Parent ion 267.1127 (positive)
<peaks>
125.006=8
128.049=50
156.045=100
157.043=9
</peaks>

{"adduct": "[M+H-H2O]+", "candidate_formulas": "C16H16N2O3 (-0.4 ppm), C14H18F2N2S (+0.4 ppm), C14H21O4P (-6.2 ppm), C10H18F2N2O5 (-8.4 ppm), C12H12N8O (+9.1 ppm); 33 CHNOPSFCl formulas within 10 ppm", "formula": "C16H16N2O3", "fragments": "156.045 C10H6NO+, 128.049 C9H6N+", "groups": "carboxylic acid; amide; benzene ring; pyridine", "smiles": "c1ccc(C(=O)NC2(C(=O)O)CCCC2)c2ncccc12", "instrument": "Bruker timsTOF Pro 2", "collision_energy": "40 eV", "ccs": "157.8"}
